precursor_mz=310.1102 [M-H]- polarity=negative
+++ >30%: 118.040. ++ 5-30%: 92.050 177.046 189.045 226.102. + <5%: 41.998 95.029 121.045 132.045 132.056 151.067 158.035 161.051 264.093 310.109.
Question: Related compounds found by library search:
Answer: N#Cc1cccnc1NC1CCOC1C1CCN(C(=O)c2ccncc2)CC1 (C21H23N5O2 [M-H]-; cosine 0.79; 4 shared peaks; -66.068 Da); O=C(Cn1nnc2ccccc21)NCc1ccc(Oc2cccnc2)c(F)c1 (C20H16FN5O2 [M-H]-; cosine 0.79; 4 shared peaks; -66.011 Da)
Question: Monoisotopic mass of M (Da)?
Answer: 311.1182
Question: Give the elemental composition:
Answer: C16H14FN5O
Question: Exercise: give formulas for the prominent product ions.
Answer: 118.040 C6H4N3-
Question: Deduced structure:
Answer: N(NC(=O)Cn1nc2ccccc2n1)=C(C)c1ccc(F)cc1
Question: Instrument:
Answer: Orbitrap ID-X
Question: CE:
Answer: 30% (normalized)
